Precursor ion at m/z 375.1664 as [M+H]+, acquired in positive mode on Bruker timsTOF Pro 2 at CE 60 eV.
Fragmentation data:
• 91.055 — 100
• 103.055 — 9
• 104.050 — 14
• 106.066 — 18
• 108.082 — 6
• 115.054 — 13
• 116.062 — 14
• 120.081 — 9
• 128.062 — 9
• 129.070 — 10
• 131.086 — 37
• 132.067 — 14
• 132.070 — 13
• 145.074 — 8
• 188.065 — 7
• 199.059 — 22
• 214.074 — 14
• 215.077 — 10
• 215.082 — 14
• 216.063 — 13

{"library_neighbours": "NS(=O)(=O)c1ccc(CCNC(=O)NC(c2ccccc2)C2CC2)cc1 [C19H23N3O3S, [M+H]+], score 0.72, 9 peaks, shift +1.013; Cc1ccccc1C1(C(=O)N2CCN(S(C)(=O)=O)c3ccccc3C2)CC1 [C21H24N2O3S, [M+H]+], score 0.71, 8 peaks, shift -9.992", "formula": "C21H21F3N2O", "smiles": "O=C(Nc1cccc2c1CN(CC(F)(F)F)C2)C(c1ccccc1)C1CC1"}
